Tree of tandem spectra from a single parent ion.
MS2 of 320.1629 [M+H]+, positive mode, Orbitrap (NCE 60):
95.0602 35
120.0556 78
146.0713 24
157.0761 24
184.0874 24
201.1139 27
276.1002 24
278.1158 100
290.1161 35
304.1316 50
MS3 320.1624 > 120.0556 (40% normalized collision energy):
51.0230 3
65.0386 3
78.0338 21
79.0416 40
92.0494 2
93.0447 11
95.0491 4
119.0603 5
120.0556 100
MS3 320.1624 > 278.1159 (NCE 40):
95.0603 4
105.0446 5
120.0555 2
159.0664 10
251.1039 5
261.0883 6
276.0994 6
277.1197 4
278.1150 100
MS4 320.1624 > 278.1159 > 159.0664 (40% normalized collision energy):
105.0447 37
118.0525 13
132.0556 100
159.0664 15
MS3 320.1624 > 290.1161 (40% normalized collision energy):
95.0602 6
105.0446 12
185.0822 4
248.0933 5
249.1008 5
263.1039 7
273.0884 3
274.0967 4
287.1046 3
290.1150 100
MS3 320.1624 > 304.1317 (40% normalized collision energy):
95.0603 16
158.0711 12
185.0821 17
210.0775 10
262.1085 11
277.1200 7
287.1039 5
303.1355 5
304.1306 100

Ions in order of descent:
C17H18N7+ -(C11H12N4)-> C6H6N3+
C17H18N7+ -(C3H6)-> C14H12N7+
C17H18N7+ -(C2H6)-> C15H12N7+
C17H18N7+ -(CH4)-> C16H14N7+
Question: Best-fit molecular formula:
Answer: C17H17N7
Question: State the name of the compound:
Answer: Pik-iii
Question: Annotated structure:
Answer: Nc1ncc(-c2ccnc(Nc3ccncc3)n2)c(CC2CC2)n1
